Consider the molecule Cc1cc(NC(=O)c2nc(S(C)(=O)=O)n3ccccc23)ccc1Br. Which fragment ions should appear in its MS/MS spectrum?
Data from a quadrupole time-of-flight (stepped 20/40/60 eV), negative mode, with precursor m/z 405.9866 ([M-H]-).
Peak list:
63.962 / 29
78.919 / 127
78.986 / 81
117.046 / 668
195.023 / 58
208.971 / 55
328.008 / 232
405.987 / 999
CCS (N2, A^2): 191.9
